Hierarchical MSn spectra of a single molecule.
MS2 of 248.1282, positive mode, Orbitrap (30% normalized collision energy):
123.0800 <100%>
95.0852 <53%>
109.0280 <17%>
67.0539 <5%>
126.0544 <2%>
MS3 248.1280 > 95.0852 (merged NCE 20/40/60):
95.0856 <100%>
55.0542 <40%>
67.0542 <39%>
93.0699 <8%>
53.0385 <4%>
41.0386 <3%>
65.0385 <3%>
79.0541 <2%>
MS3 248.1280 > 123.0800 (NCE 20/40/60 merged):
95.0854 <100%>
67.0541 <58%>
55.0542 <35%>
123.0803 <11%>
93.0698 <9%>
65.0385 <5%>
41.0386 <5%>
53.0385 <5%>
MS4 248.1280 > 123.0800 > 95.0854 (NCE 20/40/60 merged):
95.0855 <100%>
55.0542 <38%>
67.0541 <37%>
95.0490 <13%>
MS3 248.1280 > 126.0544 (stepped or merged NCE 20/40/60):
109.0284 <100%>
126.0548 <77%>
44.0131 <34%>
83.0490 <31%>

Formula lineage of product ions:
C14H18NO3+ -(C7H7NO3)-> C7H11+
C14H18NO3+ -(C6H7NO2)-> C8H11O+ -(CO)-> C7H11+
C14H18NO3+ -(C8H10O)-> C6H8NO2+
- What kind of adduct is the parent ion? [M+H-H2O]+
- Chemical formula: C14H19NO4
- Give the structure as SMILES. Cc1occc1C(=O)NC1CCCCCC1C(=O)O
